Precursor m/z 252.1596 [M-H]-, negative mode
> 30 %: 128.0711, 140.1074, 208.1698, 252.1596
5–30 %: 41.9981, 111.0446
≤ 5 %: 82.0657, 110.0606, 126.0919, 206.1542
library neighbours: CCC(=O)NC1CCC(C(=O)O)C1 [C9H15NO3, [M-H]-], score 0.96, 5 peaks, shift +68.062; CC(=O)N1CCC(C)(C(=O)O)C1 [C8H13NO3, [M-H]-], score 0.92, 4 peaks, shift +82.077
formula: C14H23NO3
precursor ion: C14H22NO3-
diagnostic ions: 41.9981 = cyanate
smiles: O=C(O)C1CCC(NC(=O)C2CCCCCC2)C1
instrument: Orbitrap ID-X
collision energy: NCE 45%
